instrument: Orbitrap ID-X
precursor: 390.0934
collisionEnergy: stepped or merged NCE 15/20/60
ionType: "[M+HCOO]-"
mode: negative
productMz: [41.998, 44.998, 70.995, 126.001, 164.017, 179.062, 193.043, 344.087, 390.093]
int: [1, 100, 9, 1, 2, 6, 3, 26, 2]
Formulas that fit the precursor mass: C9H18ClF2N7OS (+0.5 ppm), C10H16FN9S2 (-0.6 ppm), C17H16FN3O2S (+1.4 ppm), C14H20ClF4NS (+3.1 ppm); 37 CHNOPSFCl formulas within 5 ppm. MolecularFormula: C17H16FN3O2S. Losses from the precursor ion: CH2O2 (formic acid from the adduct) to 344.087. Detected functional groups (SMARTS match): urea; benzene ring; furan; thiazole; aryl fluoride. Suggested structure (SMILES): Cc1nc(-c2ccco2)sc1CNC(=O)NCc1ccc(F)cc1.
